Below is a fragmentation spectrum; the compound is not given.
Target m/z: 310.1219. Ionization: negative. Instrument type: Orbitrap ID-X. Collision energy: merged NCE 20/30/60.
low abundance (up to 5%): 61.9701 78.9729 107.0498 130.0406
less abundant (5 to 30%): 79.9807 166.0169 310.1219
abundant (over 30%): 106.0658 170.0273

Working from [M-H]-: M = 310.1219 + 1.0073 = 311.1292 Da.
18 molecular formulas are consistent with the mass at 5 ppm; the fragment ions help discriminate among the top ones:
C8H22N7O2PS -0.5 ppm, 92%
C14H21N3O3S -3.8 ppm, 93%
C10H17N9OS +4.8 ppm, 27%
Looks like C14H21N3O3S is the answer: fragments fit, -3.8 ppm, RDBE 6.
The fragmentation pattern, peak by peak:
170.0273 C7H8NO2S-, loss of C7H12N2O
79.9807 H2NO2S-, loss of C14H18N2O
78.9729 HNO2S-, loss of C14H19N2O
For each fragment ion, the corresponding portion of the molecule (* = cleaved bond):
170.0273 *NS(=O)(=O)c1ccc(C)cc1
79.9807 *NS(*)(=O)=O
78.9729 *NS(*)(=O)=O
The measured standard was tolazamide (C14H21N3O3S), SMILES Cc1ccc(S(=O)(=O)NC(=O)NN2CCCCCC2)cc1.
Which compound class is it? Benzenesulfonamides
